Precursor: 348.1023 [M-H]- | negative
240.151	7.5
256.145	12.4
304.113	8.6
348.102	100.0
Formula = C16H19N3O4S
Smiles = Cc1[nH]c(C2CCN(S(=O)(=O)c3ccccc3)CC2)nc1C(=O)O
Instrument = Orbitrap ID-X
Collision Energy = 20% (normalized)
